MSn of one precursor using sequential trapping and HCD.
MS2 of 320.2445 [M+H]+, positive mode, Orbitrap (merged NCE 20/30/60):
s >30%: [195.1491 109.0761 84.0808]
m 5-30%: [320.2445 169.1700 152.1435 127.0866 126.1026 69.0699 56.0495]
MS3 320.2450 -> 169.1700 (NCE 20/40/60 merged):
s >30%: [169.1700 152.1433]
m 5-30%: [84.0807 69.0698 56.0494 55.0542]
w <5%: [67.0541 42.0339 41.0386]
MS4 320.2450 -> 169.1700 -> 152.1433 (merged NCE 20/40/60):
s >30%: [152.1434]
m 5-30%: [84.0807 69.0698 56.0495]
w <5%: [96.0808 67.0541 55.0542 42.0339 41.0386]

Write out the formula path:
C17H30N5O+ -(C7H9N3O)-> C10H21N2+ -(H3N)-> C10H18N+
formula	C17H29N5O
smiles	CCc1cc(CNC(=O)NC2CCN(C3CCCC3)CC2)[nH]n1
